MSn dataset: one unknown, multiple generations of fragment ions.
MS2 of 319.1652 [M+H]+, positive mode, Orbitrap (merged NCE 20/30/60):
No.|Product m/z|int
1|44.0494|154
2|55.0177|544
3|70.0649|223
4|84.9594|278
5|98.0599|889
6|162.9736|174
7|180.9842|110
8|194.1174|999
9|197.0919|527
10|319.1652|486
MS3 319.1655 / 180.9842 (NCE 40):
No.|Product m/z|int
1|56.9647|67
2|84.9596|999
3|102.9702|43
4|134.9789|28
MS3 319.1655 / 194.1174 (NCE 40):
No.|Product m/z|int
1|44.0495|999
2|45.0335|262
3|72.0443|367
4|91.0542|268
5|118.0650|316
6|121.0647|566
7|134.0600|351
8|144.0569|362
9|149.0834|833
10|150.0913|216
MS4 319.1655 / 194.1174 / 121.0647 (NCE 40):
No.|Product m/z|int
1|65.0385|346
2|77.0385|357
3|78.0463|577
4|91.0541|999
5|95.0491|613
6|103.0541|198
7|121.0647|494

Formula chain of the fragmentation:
C17H23N2O4+, minus C6H7NO2 gives C11H16NO2+, minus C3H7NO gives C8H9O+
What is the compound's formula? C17H22N2O4. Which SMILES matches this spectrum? COc1cccc(C2CN(C(=O)C3CCCC(=O)N3)CCO2)c1.
